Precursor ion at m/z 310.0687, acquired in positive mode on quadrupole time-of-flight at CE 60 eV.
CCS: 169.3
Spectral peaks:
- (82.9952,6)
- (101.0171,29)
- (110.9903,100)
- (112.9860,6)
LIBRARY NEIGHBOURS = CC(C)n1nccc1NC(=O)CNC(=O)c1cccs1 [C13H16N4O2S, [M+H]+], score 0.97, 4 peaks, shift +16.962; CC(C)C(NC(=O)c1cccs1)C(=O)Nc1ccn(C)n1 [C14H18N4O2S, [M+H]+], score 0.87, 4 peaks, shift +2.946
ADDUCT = [M+H]+
CANDIDATE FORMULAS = C10H13F6NOS (-2.5 ppm), C13H15N3O2S2 (+2.8 ppm), C15H16ClNO2S (+7.8 ppm), C11H6F3N7O (+9.2 ppm); 67 CHNOPSFCl formulas within 10 ppm
FORMULA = C13H15N3O2S2
FRAGMENTS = 110.9903 C5H3OS+, 101.0171 C3H5N2S+, 82.9952 C4H3S+
SMILES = CC(C)C(NC(=O)c1cccs1)C(=O)Nc1nccs1
